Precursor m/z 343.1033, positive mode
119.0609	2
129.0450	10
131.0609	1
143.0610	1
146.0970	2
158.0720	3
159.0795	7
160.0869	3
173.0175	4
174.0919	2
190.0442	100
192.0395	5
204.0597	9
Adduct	[M+H]+
Neutral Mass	342.0951
Candidate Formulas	C17H15FN4OS (+2.8 ppm), C16H17ClF2N2O2 (+4.0 ppm), C16H19FO5S (+6.7 ppm); 89 CHNOPSFCl formulas within 10 ppm
Formula	C17H15FN4OS
Name	2-{[(4-aminoquinazolin-2-yl)methyl]sulfanyl}-N-(3-fluorophenyl)acetamide
Smiles	Nc1nc(CSCC(=O)Nc2cccc(F)c2)nc2ccccc12
Instrument	Bruker timsTOF Pro 2
Collision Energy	40 eV
Ccs	179.1
